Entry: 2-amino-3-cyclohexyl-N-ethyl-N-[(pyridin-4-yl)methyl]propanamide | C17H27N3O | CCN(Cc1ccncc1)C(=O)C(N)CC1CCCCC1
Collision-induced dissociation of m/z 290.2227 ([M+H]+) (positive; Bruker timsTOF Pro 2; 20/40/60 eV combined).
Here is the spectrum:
80.0503 <23.2>[C5H6N+]  83.0864 <11.4>[C6H11+]  92.0503 <12.3>[C6H6N+]  93.0576 <3.4>[C6H7N+]  107.0611 <12.2>[C6H7N2+]  108.0687 <11.6>[C6H8N2+]  126.1283 <64.6>[C8H16N+]  135.0922 <12.9>[C8H11N2+]  136.0998 <6.5>[C8H12N2+]  137.1080 <100.0>[C8H13N2+]  273.1968 <14.2>[C17H25N2O+]  290.2235 <30.5>[C17H28N3O+].
CCS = 179.0
